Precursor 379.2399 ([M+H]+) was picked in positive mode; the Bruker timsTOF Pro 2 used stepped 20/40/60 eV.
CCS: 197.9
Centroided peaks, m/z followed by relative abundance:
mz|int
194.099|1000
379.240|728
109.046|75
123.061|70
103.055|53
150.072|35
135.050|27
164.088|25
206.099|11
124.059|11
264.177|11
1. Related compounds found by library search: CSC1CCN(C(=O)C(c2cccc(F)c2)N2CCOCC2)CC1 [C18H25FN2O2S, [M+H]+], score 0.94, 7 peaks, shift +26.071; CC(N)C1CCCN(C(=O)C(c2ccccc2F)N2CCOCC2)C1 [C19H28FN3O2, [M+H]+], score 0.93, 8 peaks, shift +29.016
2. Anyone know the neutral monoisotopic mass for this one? 378.2319
3. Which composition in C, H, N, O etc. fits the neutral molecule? C21H31FN2O3
4. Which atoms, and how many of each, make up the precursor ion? C21H32FN2O3+
5. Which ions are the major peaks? 194.099 C11H13FNO+; 150.072 C9H9FN+; 109.046 C7H6F+
6. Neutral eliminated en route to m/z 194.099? C10H19NO2
7. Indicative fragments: 109.046 = fluorobenzyl
8. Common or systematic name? 2-(3-fluorophenyl)-N-[2-(2-methylpropyl)oxan-4-yl]-2-(morpholin-4-yl)acetamide
9. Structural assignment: CC(C)CC1CC(NC(=O)C(c2cccc(F)c2)N2CCOCC2)CCO1
